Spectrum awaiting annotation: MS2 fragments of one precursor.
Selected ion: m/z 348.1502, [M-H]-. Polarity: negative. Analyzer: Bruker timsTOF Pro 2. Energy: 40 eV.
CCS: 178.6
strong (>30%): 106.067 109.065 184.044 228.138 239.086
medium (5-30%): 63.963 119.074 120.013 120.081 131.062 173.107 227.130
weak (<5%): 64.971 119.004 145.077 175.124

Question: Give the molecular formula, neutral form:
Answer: C16H23N5O2S
Question: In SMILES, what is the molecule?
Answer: CCc1nc(CNc2ccc(C)c(S(=O)(=O)NC3CC3)c2C)n[nH]1
